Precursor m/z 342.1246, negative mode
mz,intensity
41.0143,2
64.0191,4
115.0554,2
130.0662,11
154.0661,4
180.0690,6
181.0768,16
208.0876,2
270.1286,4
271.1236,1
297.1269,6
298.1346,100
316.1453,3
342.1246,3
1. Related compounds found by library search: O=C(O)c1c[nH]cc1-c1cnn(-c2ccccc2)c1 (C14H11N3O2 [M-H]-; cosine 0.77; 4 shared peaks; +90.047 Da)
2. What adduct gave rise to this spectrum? [M-H]-
3. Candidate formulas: C21H17N3O2 (-0.6 ppm), C11H23F2N5OS2 (+1.9 ppm), C15H22ClF4NO (-2.1 ppm), C10H19F2N5O6 (+4.5 ppm); 30 CHNOPSFCl formulas within 5 ppm
4. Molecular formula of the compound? C21H17N3O2
5. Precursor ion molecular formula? C21H16N3O2-
6. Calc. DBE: 15
7. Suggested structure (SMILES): Cc1ccc(-c2cc(C(=O)O)c3c(-c4ccc(C)cc4)[nH]nc3n2)cc1
8. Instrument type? Orbitrap ID-X, MSn scans merged into one pseudo-MS2
9. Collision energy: stepped or merged NCE 15/20/40/60
